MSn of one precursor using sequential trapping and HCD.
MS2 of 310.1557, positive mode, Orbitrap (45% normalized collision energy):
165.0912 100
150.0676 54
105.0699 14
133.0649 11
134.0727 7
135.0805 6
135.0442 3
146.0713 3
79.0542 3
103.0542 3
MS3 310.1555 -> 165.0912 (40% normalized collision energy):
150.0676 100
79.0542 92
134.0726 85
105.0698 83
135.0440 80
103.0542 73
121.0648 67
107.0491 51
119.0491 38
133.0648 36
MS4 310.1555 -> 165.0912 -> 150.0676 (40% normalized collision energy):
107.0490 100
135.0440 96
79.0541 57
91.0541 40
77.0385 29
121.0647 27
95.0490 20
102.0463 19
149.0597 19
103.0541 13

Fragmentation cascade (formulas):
C18H20N3O2+ -(C8H7N3)-> C10H13O2+ -(CH3)-> C9H10O2+
Adduct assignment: [M+H]+. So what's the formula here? C18H19N3O2. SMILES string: COc1ccc(CCNc2cnc3ccccc3n2)cc1OC.
